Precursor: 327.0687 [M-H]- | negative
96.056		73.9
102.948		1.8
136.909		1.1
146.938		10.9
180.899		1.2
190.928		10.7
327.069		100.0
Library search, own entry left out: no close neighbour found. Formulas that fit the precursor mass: C13H17ClN4O2S (-0.3 ppm), C11H11ClF2N8 (-1.1 ppm), C13H14ClF5N2 (-1.8 ppm), C8H17ClF4N4OS (+3.7 ppm), C11H21O7PS (+4.3 ppm); 47 CHNOPSFCl formulas within 5 ppm. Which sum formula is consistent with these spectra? C13H17ClN4O2S. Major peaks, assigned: 96.056 C4H6N3-. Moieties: sulfonamide; benzene ring; aryl chloride. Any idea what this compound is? 4-Chloro-N-[2-(3,5-dimethyl-[1,2,4]triazol-1-yl)-propyl]-benzenesulfonamide. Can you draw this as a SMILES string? c1cc(Cl)ccc1S(=O)(=O)NCC(C)n1nc(C)nc1C. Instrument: Orbitrap ID-X. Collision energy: NCE 20.
